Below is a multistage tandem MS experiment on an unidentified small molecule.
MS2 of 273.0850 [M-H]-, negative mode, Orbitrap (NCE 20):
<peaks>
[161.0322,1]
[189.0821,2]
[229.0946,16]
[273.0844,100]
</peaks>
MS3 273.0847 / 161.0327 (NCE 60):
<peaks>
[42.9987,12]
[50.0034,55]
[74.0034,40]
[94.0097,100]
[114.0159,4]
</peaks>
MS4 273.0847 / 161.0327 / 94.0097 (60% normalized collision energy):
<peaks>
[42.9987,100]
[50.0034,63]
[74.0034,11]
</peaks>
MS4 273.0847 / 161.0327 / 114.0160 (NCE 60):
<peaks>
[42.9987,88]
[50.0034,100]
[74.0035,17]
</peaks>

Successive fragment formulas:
C12H12F3N2O2-, minus C6H8O2 gives C6H4F3N2-, minus CH2FN gives C5H2F2N-
FORMULA: C12H13F3N2O2
SMILES: O=C(O)C1CCN(c2ccc(C(F)(F)F)cn2)CC1
